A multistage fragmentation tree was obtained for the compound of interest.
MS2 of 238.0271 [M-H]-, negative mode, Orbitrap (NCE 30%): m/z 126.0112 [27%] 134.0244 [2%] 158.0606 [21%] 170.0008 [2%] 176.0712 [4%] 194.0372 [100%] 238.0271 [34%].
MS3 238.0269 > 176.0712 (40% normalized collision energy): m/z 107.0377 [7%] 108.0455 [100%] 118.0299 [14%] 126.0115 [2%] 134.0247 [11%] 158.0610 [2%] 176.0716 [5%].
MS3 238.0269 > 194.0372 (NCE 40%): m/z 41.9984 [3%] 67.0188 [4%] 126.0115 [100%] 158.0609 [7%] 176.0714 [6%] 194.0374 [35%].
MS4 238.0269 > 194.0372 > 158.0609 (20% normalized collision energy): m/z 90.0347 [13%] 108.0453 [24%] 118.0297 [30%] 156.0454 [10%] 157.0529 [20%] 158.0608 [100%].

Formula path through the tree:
C11H9ClNO3- -(CO2)-> C10H9ClNO- -(ClH)-> C10H8NO-
Based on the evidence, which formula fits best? C11H10ClNO3. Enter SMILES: O=C(O)c1ccc(NC(=O)C2CC2)cc1Cl.
